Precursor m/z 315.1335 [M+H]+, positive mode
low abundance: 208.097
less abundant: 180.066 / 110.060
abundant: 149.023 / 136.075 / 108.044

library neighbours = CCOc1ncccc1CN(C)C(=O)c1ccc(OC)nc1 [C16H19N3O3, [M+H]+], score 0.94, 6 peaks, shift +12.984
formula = C17H18N2O4
precursor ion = C17H19N2O4+
fragments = 149.023 C8H5O3+; 136.075 C8H10NO+; 108.044 C6H6NO+
groups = amide; benzene ring; pyridine
smiles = c1ccnc(OCC)c1CN(C)C(=O)c1ccc2c(c1)OCO2
name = N-[(2-ETHOXYPYRIDIN-3-YL)METHYL]-N-METHYL-2H-1,3-BENZODIOXOLE-5-CARBOXAMIDE
instrument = Orbitrap ID-X
collision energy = NCE 30
